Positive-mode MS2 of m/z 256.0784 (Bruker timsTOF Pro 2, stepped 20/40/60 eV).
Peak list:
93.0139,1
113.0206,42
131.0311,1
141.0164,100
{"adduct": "[M+H]+", "formula": "C12H11F2NO3", "groups": "carboxylic acid, amide, benzene ring, aryl fluoride", "smiles": "O=C(O)CN(C(=O)c1cc(F)ccc1F)C1CC1"}
